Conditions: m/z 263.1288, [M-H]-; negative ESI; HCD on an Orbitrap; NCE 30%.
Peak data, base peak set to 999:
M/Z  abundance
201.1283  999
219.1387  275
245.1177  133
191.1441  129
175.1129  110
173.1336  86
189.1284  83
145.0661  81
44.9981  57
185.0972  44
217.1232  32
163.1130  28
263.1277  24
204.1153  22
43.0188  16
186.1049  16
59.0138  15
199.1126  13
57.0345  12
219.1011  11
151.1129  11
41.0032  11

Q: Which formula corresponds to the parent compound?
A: C15H20O4
Q: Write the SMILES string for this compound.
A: CC1=C2CC(C)(C)CC2C(O)C2=C(C1)C(=O)OC2O
Q: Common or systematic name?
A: Blennin B
Q: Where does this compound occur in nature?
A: Lactarius blennius
